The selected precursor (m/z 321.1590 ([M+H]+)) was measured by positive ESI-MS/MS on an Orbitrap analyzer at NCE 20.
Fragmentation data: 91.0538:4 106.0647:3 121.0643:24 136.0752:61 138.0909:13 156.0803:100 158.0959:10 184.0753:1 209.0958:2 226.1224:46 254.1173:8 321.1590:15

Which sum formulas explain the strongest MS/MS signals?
254.1173 C16H16NO2+; 226.1224 C15H16NO+; 158.0959 C11H12N+; 156.0803 C11H10N+; 138.0909 C8H12NO+; 136.0752 C8H10NO+; 121.0643 C8H9O+; 91.0538 C7H7+
Annotate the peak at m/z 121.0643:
C8H9O+
Characteristic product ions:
91.0538 = benzyl/tropylium
What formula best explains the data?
C20H20N2O2
How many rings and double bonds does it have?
12
Which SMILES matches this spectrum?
O=C(NCCc1ccc(O)cc1)C(c1ccccc1)n1cccc1
Any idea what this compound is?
N-[2-(4-hydroxyphenyl)ethyl]-2-phenyl-2-(1H-pyrrol-1-yl)acetamide
